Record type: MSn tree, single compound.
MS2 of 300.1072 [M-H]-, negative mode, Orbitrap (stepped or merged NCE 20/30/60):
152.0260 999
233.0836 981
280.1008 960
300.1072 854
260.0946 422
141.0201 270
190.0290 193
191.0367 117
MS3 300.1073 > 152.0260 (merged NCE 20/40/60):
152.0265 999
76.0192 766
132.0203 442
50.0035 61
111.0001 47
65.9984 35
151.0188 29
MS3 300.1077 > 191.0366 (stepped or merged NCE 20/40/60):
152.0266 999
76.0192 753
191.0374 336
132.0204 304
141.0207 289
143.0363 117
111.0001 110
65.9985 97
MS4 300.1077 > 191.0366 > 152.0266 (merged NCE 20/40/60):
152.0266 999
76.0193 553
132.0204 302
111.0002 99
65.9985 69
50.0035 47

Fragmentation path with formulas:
C12H13F3N5O- -(C6H10F2N2)-> C6H3FN3O-
Candidate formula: C12H14F3N5O. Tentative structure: Cc1[nH]nc(C(F)(F)F)c1C(=O)Nc1cnn(C(C)C)c1.
